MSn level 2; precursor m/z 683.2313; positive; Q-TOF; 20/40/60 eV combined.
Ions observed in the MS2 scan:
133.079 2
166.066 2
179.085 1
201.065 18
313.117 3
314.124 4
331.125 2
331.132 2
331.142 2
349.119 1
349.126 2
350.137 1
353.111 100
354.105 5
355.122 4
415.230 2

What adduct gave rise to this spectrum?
[2M+Na]+
What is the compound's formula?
C17H18N2O5
Give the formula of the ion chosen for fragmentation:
C34H36N4NaO10+
Peak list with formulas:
353.111 C17H18N2NaO5+, 313.117 C17H17N2O4+, 201.065 C11H9N2O2+
What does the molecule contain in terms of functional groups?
carboxylic acid; amide; carbamate; benzene ring
Deduced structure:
O=C(O)C1CC=CCC1C(=O)Nc1ccc(N2CCOC2=O)cc1
